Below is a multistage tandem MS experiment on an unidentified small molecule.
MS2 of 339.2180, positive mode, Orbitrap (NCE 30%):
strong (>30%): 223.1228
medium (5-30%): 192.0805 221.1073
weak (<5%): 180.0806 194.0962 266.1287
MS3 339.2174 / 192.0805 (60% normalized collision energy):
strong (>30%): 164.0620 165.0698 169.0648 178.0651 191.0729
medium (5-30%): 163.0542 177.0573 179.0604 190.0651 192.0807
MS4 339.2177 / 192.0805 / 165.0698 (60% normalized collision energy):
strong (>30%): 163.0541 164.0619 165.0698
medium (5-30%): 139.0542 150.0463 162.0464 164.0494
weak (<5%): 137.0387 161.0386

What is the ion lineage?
C20H27N4O+, minus C6H17N3O gives C14H10N+, minus CHN gives C13H9+
Precursor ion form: [M+H]+. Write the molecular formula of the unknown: C20H26N4O. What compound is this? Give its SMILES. CCN(CC)C(=O)NC1C=C2c3cccc4[nH]cc(c34)CC2N(C)C1. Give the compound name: Lisuride.
